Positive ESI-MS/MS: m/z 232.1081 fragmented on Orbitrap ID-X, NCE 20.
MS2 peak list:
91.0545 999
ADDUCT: [M+H]+
CANDIDATE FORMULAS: C12H13N3O2 (+0.2 ppm), C9H17ClF3N (+2.9 ppm), C7H14ClN7 (+3.9 ppm), C9H14FN3O3 (-4.7 ppm); 5 CHNOPSFCl formulas within 5 ppm
FORMULA: C12H13N3O2
FRAGMENTS: 91.0545 C7H7+
CLASS: Benzenoids > Benzene and substituted derivatives
SMILES: Cc1cc(C(=O)NNCc2ccccc2)no1
NAME: isocarboxazid
